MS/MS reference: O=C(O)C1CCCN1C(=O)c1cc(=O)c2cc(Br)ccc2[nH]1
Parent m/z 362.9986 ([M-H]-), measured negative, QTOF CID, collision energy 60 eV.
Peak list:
Short (<5%) | 220.947 / 319.009 [C14H12BrN2O2-]
Medium (5-30%) | 211.089 [C13H11N2O-] / 221.958 [C9H5BrNO-] / 239.083 [C14H11N2O2-]
Tall (>30%) | 78.919 [Br-]
CCS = 171.7
